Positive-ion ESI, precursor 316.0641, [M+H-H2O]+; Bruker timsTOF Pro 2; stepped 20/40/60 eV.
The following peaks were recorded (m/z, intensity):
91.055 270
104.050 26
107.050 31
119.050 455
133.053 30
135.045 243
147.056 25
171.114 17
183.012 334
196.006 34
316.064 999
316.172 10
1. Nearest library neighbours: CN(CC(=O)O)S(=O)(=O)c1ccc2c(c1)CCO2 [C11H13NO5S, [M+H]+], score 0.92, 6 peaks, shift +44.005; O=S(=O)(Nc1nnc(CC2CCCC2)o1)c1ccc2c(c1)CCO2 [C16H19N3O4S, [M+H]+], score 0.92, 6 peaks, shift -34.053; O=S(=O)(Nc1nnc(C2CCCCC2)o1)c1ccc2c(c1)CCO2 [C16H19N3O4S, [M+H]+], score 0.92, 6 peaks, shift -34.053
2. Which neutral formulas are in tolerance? C16H15NO5S (+0.9 ppm), C9H15N7O3S2 (-1.2 ppm), C9H9F6N5O2 (+4.0 ppm), C12H15NO10 (-6.6 ppm), C14H18ClFNO3P (-6.9 ppm); 78 CHNOPSFCl formulas within 10 ppm
3. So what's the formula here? C16H15NO5S
4. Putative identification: 4-(2,3-dihydro-1-benzofuran-5-sulfonamido)-2-methylbenzoic acid
5. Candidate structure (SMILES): Cc1cc(NS(=O)(=O)c2ccc3c(c2)CCO3)ccc1C(=O)O
